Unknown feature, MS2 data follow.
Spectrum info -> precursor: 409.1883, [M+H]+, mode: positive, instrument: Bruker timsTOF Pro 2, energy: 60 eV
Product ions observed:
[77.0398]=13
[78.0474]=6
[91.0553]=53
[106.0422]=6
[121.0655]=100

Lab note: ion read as [M+H]+, so M = 409.1883 - 1.0073 = 408.1810 Da.
Accurate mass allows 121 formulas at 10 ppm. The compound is C22H24N4O4 (+3.1 ppm, 13 rings plus double bonds).
Peak-by-peak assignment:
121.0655 C8H9O+, loss of C14H16N4O3
91.0553 C7H7+, loss of C15H18N4O4; benzyl/tropylium
78.0474 C6H6+, loss of C16H19N4O4
77.0398 C6H5+, loss of C16H20N4O4; phenyl
Candidate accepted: CCCc1nc2c3cc(OC)c(OC)cc3n(Cc3cccc(OC)c3)c(=O)n2n1, C22H24N4O4.
